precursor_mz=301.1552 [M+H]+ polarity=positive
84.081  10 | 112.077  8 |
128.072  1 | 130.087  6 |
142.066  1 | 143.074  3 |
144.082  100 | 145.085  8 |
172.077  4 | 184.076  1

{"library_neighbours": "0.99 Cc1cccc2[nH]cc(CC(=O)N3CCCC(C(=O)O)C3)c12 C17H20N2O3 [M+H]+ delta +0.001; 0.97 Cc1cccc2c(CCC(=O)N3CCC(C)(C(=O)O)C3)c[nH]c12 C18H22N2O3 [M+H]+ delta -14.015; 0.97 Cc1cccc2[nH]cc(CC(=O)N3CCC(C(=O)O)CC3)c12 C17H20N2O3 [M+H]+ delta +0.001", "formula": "C17H20N2O3", "fragments": "172.077 C11H10NO+, 144.082 C10H10N+, 130.087 C6H12NO2+, 112.077 C6H10NO+, 84.081 C5H10N+", "diagnostic_ions": "84.081 = tetrahydropyridinium (piperidine type)", "smiles": "[nH]1cc(CC(=O)N2CCCC(C(=O)O)C2)c2ccc(C)cc12", "instrument": "Bruker timsTOF Pro 2", "collision_energy": "40 eV", "ccs": "171.5"}
